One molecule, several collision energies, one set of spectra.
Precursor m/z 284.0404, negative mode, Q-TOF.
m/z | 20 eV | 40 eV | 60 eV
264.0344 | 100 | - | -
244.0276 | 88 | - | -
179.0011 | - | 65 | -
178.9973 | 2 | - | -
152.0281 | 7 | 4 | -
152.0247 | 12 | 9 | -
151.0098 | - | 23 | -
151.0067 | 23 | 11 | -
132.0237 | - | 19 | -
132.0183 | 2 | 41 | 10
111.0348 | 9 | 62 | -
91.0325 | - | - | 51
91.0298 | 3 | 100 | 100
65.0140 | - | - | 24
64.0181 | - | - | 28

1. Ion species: [M-H]-
2. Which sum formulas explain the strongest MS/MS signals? 264.0344 C12H8ClFN3O-; 244.0276 C12H7ClN3O-; 179.0011 C8H4ClN2O-; 152.0247 C9H2N3-; 151.0067 C7H4ClN2-; 132.0183 C6H2N3O-; 64.0181 C4H2N-
3. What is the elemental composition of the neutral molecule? C12H10ClF2N3O
4. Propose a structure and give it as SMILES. FC1(F)CC(Nc2nnc(-c3cccc(Cl)c3)o2)C1
